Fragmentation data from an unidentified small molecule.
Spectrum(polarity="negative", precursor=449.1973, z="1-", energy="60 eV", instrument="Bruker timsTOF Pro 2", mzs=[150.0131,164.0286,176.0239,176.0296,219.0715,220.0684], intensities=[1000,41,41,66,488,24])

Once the [M+HCOO]- adduct is accounted for, M = 449.1973 - 44.9982 = 404.1991 Da.
106 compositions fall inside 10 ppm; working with C19H28N6O2S (-0.9 ppm; RDBE 9).
Fragment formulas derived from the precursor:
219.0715 C10H11N4S-, loss of C10H18N2O4
176.0296 C8H6N3S-, loss of C12H23N3O4
164.0286 C7H6N3S-, loss of C13H23N3O4
150.0131 C6H4N3S-, loss of C14H25N3O4
These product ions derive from CC(C)CC(NC(=O)N1CCN(c2ncnc3sccc23)CC1)C(=O)N(C)C, molecular formula C19H28N6O2S.
